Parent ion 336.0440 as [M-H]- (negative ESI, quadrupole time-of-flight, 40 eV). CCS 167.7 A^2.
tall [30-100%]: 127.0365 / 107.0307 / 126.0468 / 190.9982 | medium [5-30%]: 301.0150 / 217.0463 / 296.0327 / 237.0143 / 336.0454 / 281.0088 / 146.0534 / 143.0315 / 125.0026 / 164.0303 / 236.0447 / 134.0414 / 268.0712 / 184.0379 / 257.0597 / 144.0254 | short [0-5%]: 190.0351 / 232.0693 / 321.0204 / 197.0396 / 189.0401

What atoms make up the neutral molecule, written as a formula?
C12H11F4N3O2S
Compound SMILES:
Cc1cc(F)c(S(=O)(=O)Nc2cn(C)nc2C(F)F)cc1F
